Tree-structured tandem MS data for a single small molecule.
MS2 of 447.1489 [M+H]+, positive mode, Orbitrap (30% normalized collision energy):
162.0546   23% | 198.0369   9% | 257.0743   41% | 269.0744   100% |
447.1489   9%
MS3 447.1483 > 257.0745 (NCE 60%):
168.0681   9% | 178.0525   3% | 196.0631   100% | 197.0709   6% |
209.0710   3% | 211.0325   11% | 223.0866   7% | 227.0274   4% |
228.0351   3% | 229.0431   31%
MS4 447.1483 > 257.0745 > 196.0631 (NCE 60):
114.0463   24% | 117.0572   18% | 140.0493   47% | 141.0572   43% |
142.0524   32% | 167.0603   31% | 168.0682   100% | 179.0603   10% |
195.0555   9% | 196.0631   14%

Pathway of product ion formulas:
C24H23N4O3S+ -(C10H10N2O2)-> C14H13N2OS+
Proposed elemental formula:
C24H22N4O3S
Output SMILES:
c1ccc2c(n1)Sc1cc(CNC(=O)c3ccc(NC(C)=O)cc3)ccc1N(CC)C2=O
Name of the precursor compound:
4-ACETAMIDO-N-[(6-ETHYL-5-OXO-5,6-DIHYDROPYRIDO[2,3-B][1,5]BENZOTHIAZEPIN-9-YL)METHYL]BENZAMIDE
